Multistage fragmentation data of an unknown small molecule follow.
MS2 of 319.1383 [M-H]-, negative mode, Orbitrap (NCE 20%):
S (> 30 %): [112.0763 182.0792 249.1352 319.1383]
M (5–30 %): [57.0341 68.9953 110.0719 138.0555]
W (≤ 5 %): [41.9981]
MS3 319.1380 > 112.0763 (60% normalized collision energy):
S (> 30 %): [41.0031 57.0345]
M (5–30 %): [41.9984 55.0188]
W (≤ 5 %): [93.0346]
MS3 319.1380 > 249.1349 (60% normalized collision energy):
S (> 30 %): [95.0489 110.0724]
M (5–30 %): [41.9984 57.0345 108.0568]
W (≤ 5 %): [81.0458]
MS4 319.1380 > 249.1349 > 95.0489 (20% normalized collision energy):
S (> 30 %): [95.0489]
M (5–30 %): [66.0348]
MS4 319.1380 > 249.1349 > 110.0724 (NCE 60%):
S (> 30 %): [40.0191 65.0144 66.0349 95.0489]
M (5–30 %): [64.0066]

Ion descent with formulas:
C13H18F3N4O2- -(C7H8F3N3O)-> C6H10NO-
C13H18F3N4O2- -(CHF3)-> C12H17N4O2- -(C8H12NO2)-> C4H5N3-
C13H18F3N4O2- -(CHF3)-> C12H17N4O2- -(C7H9NO2)-> C5H8N3-
Q: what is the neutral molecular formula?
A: C13H19F3N4O2
Q: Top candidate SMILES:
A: Cc1cc(NC(=O)N2CCCC(O)(C(F)(F)F)CC2)n(C)n1
